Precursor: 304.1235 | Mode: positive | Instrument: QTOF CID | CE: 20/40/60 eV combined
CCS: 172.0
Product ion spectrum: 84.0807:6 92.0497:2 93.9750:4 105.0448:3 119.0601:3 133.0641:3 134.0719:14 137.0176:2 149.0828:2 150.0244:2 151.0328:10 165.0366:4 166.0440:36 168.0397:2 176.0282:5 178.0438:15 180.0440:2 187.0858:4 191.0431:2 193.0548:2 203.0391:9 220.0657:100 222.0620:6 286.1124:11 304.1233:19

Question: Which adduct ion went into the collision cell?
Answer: [M+H]+
Question: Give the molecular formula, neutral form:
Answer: C14H17N5OS
Question: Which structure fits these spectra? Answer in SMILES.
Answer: CCCCc1nc(CSc2nnc(C)c(C)c2C#N)no1
